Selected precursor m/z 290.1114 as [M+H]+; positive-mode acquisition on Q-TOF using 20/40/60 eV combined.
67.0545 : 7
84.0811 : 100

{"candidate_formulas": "C12H14F3N3O2 (+1.1 ppm), C11H19ClF3NO2 (-5.2 ppm), C8H21FN3O3PS (+5.5 ppm); 27 CHNOPSFCl formulas within 10 ppm", "formula": "C12H14F3N3O2", "groups": "amide; primary amine; pyridine; trifluoromethyl", "smiles": "NC1(C(=O)Nc2cc(C(F)(F)F)c[nH]c2=O)CCCC1"}
